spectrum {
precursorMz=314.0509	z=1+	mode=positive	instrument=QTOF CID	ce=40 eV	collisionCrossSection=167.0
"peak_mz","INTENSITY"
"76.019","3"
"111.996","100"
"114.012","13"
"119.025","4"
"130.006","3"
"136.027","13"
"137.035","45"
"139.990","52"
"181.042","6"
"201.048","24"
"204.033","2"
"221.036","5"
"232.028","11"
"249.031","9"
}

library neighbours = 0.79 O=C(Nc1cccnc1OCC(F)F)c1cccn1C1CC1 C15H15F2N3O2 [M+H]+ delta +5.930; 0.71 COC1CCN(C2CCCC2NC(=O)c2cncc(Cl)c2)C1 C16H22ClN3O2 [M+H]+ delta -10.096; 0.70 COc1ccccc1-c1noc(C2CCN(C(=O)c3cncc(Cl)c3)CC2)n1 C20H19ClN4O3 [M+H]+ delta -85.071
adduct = [M+H]+
formula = C13H10ClF2N3O2
precursor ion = C13H11ClF2N3O2+
smiles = O=C(Nc1cccnc1OCC(F)F)c1ccc(Cl)cn1
